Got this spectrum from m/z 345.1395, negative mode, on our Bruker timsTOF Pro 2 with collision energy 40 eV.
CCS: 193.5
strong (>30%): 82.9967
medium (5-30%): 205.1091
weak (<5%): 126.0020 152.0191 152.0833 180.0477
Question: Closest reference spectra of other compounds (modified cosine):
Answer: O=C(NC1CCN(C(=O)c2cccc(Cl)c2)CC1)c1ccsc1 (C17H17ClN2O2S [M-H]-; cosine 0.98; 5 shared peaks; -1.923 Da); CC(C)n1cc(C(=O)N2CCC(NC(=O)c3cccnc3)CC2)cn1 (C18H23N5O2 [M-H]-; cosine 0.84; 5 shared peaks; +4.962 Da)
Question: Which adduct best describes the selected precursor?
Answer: [M-H]-
Question: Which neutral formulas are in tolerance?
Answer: C17H22N4O2S (+1.2 ppm), C16H24ClF5 (-5.5 ppm), C20H24FO2P (-8.7 ppm); 69 CHNOPSFCl formulas within 10 ppm
Question: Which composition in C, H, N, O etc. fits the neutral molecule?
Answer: C17H22N4O2S
Question: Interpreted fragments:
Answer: 205.1091 C10H13N4O-; 152.0833 C7H10N3O-; 82.9967 C4H3S-
Question: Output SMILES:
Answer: CCc1cc(C(=O)N2CCC(NC(=O)c3ccsc3)CC2)n(C)n1
